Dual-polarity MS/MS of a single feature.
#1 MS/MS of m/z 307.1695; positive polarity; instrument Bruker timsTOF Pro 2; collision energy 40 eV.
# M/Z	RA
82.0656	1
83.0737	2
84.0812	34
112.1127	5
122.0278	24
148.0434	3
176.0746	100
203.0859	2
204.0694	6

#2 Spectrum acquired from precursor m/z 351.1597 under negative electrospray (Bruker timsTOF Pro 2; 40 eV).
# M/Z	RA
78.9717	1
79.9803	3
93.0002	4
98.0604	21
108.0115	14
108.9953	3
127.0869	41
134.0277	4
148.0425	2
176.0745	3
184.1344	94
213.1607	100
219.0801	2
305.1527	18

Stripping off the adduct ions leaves 306.1622 from 307.1695 as [M+H]+; 306.1615 from 351.1597 as [M+HCOO]-.
Question: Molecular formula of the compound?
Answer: C13H26N2O4S
Question: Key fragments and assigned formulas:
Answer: from the [M+HCOO]- precursor, 305.1527 C13H25N2O4S-; 213.1607 C11H21N2O2-; 184.1344 C10H18NO2-; 127.0869 C6H11N2O-; 98.0604 C5H8NO-
Question: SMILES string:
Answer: C1C(C(=O)NC(C)(C)CCO)CCCN1S(=O)(=O)CC
